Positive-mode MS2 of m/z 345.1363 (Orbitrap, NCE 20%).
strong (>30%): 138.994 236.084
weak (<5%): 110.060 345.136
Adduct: [M+H]+
Candidate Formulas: C18H21N2O3P (+0.1 ppm), C19H21ClN2O2 (-0.4 ppm), C9H24N6O4S2 (-3.0 ppm), C14H24ClF3N2S (-3.1 ppm), C13H25FO7S (-4.3 ppm); 33 CHNOPSFCl formulas within 5 ppm
Formula: C19H21ClN2O2
Fragments: 236.084 C13H15ClNO+, 138.994 C7H4ClO+, 110.060 C6H8NO+
Smiles: Cc1cccnc1OCC1CCN(C(=O)c2ccccc2Cl)CC1
